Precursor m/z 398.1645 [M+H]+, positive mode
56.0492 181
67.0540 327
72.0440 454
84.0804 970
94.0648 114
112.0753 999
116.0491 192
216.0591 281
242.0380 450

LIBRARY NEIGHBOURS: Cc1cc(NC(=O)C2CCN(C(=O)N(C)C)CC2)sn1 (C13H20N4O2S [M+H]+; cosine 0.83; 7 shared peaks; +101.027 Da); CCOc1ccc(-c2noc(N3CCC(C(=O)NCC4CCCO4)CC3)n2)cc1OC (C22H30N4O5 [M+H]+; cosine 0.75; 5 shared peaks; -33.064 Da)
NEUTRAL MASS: 397.1572
FORMULA: C20H23N5O2S
SMILES: CN(C)C(=O)N1CCC(C(=O)Nc2ncc(Cc3ccc(C#N)cc3)s2)CC1
INSTRUMENT: Orbitrap ID-X
COLLISION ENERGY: NCE 60%
